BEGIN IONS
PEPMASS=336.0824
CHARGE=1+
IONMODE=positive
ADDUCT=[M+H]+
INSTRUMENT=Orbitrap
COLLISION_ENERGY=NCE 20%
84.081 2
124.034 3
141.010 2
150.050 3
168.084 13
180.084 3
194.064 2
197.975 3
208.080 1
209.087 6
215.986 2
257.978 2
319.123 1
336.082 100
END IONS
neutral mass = 335.0747
formula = C17H18ClNO2S
smiles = O=C(COc1ccc(Cl)cc1)N1CCC(c2ccsc2)CC1
